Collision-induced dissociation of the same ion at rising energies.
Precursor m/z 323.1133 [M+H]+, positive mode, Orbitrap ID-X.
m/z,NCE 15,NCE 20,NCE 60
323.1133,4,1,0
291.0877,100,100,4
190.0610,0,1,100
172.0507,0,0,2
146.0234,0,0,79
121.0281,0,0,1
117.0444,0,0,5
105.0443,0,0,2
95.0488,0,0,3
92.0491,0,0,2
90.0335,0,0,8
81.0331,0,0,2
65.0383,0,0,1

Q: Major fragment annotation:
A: 291.0877 C16H11N4O2+, 146.0234 C8H4NO2+
Q: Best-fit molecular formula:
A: C17H14N4O3
Q: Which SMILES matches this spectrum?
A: COC(=O)c1ccccc1NC(=O)c1ncn(-c2ccccc2)n1
